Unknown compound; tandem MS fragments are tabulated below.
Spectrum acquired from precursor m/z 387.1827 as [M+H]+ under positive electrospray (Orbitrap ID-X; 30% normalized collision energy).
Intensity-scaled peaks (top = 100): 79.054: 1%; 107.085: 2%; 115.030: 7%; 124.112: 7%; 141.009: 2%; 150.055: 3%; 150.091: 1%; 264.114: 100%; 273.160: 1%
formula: C20H23FN4O3
smiles: COc1cccc(NC(=O)N2CC3CCCC3(COc3ncc(F)cn3)C2)c1
